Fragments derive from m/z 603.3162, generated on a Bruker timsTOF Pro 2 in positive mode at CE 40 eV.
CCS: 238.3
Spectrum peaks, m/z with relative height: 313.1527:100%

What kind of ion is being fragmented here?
[2M+Na]+
Which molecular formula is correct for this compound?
C16H22N2O3
